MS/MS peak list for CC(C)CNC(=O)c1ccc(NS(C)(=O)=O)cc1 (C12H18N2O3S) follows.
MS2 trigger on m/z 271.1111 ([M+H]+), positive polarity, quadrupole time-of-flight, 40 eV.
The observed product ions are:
91.0426  138 "C6H5N+" / 92.0503  187 "C6H6N+" /
93.0581  166 "C6H7N+" / 107.0609  53 "C6H7N2+" /
108.0450  34 / 108.0702  36 /
109.0535  30 / 118.0546  25 /
119.0375  1000 "C7H5NO+" / 120.0452  303 "C7H6NO+" /
121.0294  25 / 135.0555  42 "C7H7N2O+" /
136.0642  817 "C7H8N2O+" / 192.1267  235 "C11H16N2O+" /
198.0230  649 "C8H8NO3S+" / 215.0490  71 "C8H11N2O3S+"
CCS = 168.4
